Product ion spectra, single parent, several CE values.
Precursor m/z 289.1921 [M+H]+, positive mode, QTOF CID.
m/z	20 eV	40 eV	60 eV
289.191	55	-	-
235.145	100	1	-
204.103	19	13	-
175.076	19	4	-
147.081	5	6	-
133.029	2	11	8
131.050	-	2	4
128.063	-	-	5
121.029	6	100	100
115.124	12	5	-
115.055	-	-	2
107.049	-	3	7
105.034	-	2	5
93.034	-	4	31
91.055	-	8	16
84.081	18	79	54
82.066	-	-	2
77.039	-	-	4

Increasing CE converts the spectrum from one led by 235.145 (C13H19N2O2+) to one led by 121.029 (C7H5O2+).
Q: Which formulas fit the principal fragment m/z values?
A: 235.145 C13H19N2O2+, 204.103 C12H14NO2+, 175.076 C11H11O2+, 133.029 C8H5O2+, 121.029 C7H5O2+, 115.124 C6H15N2+, 93.034 C6H5O+, 91.055 C7H7+
Q: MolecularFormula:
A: C17H24N2O2
Q: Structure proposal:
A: CNC1CCCN(C(=O)c2ccccc2OCC2CC2)C1
